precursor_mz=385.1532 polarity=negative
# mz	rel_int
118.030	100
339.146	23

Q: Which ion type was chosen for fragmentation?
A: [M+HCOO]-
Q: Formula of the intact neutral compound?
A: C18H20N4O3
Q: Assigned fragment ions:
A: 339.146 C18H19N4O3-, 118.030 C7H4NO-
Q: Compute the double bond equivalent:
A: 11
Q: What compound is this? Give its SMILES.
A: Cc1noc(C)c1C(C)NC(=O)N1CC(Oc2ccc(C#N)cc2)C1
Q: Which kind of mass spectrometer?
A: Bruker timsTOF Pro 2
Q: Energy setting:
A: stepped 20/40/60 eV
Q: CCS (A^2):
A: 195.9
